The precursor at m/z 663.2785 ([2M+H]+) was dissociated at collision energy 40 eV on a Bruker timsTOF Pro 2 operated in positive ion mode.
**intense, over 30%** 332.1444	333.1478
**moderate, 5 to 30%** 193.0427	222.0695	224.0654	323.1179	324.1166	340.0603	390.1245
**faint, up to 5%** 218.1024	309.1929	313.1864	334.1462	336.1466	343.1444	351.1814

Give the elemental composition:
C17H21N3O2S
SMILES:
Cc1cscc1-c1noc(C2CN(C(=O)C3CCCCC3)C2)n1
